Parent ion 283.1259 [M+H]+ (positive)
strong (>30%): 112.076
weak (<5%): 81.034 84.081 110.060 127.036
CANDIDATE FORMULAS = C7H16F2N8S (-0.2 ppm), C14H16F2N2O2 (+2.3 ppm), C11H20F2N2O2S (-9.7 ppm); 23 CHNOPSFCl formulas within 10 ppm
FORMULA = C14H16F2N2O2
PRECURSOR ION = C14H17F2N2O2+
FRAGMENTS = 127.036 C7H5F2+, 112.076 C6H10NO+
RDBE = 7
SMILES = CN1CCC(NC(=O)Cc2cccc(F)c2F)CC1=O
INSTRUMENT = Bruker timsTOF Pro 2
COLLISION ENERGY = 40 eV
CCS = 161.0
